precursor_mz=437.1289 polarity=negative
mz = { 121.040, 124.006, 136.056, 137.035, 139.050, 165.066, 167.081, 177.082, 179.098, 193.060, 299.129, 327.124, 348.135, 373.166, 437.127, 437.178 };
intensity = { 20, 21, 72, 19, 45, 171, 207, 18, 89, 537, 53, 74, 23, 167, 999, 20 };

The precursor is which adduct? [M-H]-. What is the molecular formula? C19H23FN4O5S. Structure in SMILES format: C1=C(C(=O)OCC)C(C)=NS(=O)(=O)N1CC(=O)N1CCN(c2ccc(F)cc2)CC1. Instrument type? Orbitrap ID-X. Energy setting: 20% (normalized).
